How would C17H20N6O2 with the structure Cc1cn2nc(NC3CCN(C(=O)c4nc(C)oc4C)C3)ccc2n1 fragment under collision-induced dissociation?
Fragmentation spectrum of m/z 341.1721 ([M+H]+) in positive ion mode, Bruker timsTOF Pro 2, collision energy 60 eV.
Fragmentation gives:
(81.0452,50)
(82.0294,479)
(96.0450,72)
(122.0714,50)
(124.0396,999)
(132.0561,95)
(133.0635,50)
(134.0706,146)
(149.0825,373)
(173.0827,55)
(187.0981,59)
